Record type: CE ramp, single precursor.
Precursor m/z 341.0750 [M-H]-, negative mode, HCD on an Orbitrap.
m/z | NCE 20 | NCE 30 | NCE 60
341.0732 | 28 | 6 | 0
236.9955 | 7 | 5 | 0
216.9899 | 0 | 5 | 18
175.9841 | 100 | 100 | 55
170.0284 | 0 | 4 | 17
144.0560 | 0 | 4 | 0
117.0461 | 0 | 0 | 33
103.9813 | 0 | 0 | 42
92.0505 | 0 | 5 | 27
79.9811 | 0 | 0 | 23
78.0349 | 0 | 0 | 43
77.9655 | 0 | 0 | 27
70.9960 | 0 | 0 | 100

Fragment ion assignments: 175.9841 C5H6NO2S2-; 92.0505 C6H6N-; 79.9811 H2NO2S-; 78.0349 C5H4N-; 77.9655 NO2S-. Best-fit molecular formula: C13H18N4O3S2. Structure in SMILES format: Cc1cc(S(N)(=O)=O)sc1C(=O)NCCCn1ccnc1C.
